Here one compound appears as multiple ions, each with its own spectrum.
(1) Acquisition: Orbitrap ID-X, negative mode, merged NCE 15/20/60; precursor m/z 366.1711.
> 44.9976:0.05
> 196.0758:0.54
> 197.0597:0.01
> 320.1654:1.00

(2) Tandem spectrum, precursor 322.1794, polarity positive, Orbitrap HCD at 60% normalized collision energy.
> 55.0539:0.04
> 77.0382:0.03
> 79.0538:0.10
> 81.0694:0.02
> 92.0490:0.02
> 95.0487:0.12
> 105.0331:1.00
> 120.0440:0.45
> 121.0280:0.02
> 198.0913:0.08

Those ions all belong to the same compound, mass 321.1729 from 366.1711 as [M+HCOO]-; 321.1721 from 322.1794 as [M+H]+.
Q: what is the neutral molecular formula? C21H23NO2. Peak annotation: from the [M+H]+ precursor, 198.0913 C13H12NO+, 120.0440 C7H6NO+, 105.0331 C7H5O+, 95.0487 C6H7O+, 79.0538 C6H7+. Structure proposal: O=C(CCC1CCCC1)Nc1ccc(C(=O)c2ccccc2)cc1. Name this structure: N-(4-benzoylphenyl)-3-cyclopentylpropanamide.
